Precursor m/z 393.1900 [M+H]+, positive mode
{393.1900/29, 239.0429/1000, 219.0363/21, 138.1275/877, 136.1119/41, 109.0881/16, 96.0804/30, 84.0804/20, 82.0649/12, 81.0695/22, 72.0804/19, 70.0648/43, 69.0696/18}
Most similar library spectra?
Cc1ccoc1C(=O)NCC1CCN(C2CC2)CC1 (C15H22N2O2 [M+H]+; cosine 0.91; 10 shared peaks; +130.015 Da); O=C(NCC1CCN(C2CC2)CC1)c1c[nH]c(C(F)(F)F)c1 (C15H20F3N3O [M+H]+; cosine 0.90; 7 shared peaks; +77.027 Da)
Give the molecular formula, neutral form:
C20H23F3N4O
Are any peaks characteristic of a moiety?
84.0804 = tetrahydropyridinium (piperidine type)
Equivalents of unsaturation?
10
Structure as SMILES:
c1(C(=O)NCC2CCN(C3CC3)CC2)cnn(-c2ccccc2)c1C(F)(F)F
Which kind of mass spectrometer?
Orbitrap ID-X
Which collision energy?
NCE 45
